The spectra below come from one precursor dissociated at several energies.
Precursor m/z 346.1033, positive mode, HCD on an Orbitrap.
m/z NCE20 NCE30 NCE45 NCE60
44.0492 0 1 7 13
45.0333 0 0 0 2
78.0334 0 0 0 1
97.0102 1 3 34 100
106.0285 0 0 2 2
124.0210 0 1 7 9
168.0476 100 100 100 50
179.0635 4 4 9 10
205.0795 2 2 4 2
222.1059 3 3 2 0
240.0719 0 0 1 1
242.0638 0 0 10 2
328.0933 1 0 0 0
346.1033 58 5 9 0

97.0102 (C5H5S+) becomes the base peak at high energy, while 168.0476 (C8H10NOS+) holds that role at low energy.
Question: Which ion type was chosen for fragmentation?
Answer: [M+H]+
Question: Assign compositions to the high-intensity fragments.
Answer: 179.0635 C9H11N2S+, 168.0476 C8H10NOS+, 97.0102 C5H5S+, 44.0492 C2H6N+
Question: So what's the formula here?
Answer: C17H19N3OS2
Question: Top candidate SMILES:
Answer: O=C(Cc1ccsc1)NCCn1nc(C)c(-c2cccs2)c1C
